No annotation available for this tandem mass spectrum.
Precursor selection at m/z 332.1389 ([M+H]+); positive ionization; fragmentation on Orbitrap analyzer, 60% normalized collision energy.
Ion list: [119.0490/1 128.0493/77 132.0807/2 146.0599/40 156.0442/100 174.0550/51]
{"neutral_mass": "331.1321", "precursor_ion": "C20H18N3O2+", "fragments": "174.0550 C10H8NO2+; 156.0442 C10H6NO+; 146.0599 C9H8NO+; 128.0493 C9H6N+", "formula": "C20H17N3O2", "rdbe": "14", "name": "1-(quinoline-8-carbonyl)-1,2,3,4-tetrahydroquinoline-5-carboxamide", "smiles": "NC(=O)c1cccc2c1CCCN2C(=O)c1cccc2cccnc12"}
